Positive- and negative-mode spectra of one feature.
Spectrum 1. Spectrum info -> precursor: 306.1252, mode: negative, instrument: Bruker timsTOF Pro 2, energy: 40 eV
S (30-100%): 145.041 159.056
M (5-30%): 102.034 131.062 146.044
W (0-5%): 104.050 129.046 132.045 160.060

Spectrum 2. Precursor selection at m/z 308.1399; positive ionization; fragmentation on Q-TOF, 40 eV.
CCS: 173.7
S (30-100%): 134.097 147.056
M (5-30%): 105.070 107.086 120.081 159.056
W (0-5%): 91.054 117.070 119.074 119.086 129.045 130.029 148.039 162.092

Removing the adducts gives 307.1325 from 306.1252 as [M-H]-, 307.1326 from 308.1399 as [M+H]+.
FORMULA	C18H17N3O2
FRAGMENTS	from the [M-H]- precursor, 159.056 C9H7N2O-, 145.041 C8H5N2O-, 131.062 C8H7N2-, 102.034 C7H4N-
SMILES	Cc1cccc(C)c1NC(=O)Cn1cnc2ccccc2c1=O
